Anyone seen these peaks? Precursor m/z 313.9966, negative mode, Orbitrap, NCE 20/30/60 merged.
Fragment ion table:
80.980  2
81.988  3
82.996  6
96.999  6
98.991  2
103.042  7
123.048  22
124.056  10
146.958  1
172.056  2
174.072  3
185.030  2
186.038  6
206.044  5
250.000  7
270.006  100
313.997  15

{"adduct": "[M-H]-", "neutral_mass": "315.0035", "precursor_ion": "C12H9FNO4S2-", "fragments": "270.006 C11H9FNO2S2-; 124.056 C7H7FN-; 123.048 C7H6FN-", "neutral_losses": "CO2 (carbon dioxide) to 270.006", "formula": "C12H10FNO4S2", "rdbe": "8", "groups": "carboxylic acid; aniline nitrogen; sulfonamide; benzene ring; thiophene; aryl fluoride", "smiles": "O=S(=O)(Nc1c(F)ccc(C)c1C(=O)O)c1ccsc1"}
